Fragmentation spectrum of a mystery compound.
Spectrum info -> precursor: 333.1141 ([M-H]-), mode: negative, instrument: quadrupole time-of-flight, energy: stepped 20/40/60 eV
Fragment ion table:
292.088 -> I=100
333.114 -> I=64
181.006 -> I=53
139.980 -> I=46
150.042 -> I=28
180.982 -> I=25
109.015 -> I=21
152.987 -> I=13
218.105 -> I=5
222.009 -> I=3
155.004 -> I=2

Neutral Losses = C2H3N (acetonitrile) to 292.088
Formula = C14H18N6O2S
Name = N-(dicyclopropylmethyl)-2-({7-hydroxy-6-methyl-[1,2,4]triazolo[4,3-b][1,2,4]triazin-3-yl}sulfanyl)acetamide
Smiles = Cc1nn2c(SCC(=O)NC(C3CC3)C3CC3)nnc2nc1O
